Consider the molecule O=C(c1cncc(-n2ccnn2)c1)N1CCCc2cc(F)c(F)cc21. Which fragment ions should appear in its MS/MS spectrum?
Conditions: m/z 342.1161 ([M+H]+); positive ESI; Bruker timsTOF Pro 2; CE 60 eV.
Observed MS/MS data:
78.034 <100> [C5H4N+] 168.062 <87> [C9H8F2N+] 79.041 <61>
169.069 <47> [C9H9F2N+] 217.058 <30> [C12H7F2N2+] 118.053 <27>
147.055 <21> [C8H7N2O+] 93.044 <20> [C5H5N2+] 190.044 <19>
77.026 <18> 92.049 <15> 105.021 <12>
Ion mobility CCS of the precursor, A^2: 179.0
